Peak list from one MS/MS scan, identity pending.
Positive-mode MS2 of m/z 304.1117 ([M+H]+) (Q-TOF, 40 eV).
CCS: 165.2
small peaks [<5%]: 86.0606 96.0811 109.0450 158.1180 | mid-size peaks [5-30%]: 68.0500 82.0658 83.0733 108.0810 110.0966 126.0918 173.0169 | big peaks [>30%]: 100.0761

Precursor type [M+H]+; M(neutral) = 304.1117 - 1.0073 = 303.1044 Da.
Taking C14H19ClFNO3 from the 45 candidates at 10 ppm (+2.2 ppm error, RDBE 5).
Main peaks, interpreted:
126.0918 C7H12NO+, loss of C7H8ClFO2
108.0810 C7H10N+, loss of C7H10ClFO3
100.0761 C5H10NO+, loss of C9H10ClFO2
82.0658 C5H8N+, loss of C9H12ClFO3
68.0500 C4H6N+, loss of C10H14ClFO3
Structure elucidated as COC1CC(CO)N(CCOc2ccc(F)cc2Cl)C1; its formula is C14H19ClFNO3.
